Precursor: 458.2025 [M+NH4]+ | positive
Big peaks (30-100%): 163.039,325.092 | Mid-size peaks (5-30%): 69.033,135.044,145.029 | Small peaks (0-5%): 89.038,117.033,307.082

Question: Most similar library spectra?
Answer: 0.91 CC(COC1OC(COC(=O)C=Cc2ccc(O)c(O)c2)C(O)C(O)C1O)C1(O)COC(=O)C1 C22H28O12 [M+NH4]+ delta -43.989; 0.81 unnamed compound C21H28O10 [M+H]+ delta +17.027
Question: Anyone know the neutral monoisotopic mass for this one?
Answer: 440.1682
Question: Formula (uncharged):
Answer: C21H28O10
Question: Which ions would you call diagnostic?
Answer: 163.039 = caffeoyl acylium
Question: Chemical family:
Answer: Cinnamic acids and derivatives / Hydroxycinnamic acids and derivatives
Question: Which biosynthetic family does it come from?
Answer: Shikimates and Phenylpropanoids > Phenylpropanoids (C6-C3)
Question: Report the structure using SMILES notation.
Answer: O=C(C=Cc1ccc(O)c(O)c1)OC1C(OC2CCCCC2O)OC(CO)C(O)C1O
Question: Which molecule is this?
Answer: Grandidentoside
Question: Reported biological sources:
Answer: Populus grandidentata
Question: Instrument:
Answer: Orbitrap ID-X
Question: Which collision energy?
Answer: stepped or merged NCE 15/20/60
